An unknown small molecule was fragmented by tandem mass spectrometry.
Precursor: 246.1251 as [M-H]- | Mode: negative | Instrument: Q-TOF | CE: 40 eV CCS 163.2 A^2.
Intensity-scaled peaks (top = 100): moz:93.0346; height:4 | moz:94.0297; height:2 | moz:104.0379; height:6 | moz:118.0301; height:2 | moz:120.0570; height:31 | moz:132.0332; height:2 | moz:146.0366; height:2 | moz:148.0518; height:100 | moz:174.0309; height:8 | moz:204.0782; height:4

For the [M-H]- case the neutral comes to 246.1251 + 1.0073 = 247.1324 Da.
Candidates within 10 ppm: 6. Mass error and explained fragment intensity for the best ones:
C13H17N3O2 +1.2 ppm, 100%
C10H18FN3O3 -3.4 ppm, 4%
C8H18ClN7 +4.7 ppm, 1%
C11H22NO3P -5.5 ppm, 4%
With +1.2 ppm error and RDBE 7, C13H17N3O2 fits the fragments better than the alternatives.
What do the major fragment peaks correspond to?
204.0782 C10H10N3O2-, loss of propene (C3H6)
174.0309 C8H4N3O2-, loss of C5H12
148.0518 C7H6N3O-, loss of C6H10O
120.0570 C6H6N3-, loss of C7H10O2
104.0379 C6H4N2-, loss of C7H12NO2
For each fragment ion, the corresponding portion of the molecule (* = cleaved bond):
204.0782 *n1nc(-c2ccco2)cc1NC(=O)CC
174.0309 *C(=O)Nc1cc(-c2ccco2)nn1*
148.0518 *Nc1cc(-c2ccco2)nn1*
120.0570 *Nc1cc(*)nn1C(C)C
Assigned: N-[3-(furan-2-yl)-1-(propan-2-yl)-1H-pyrazol-5-yl]propanamide / C13H17N3O2 / CC(C)n1nc(-c2ccco2)cc1NC(=O)CC
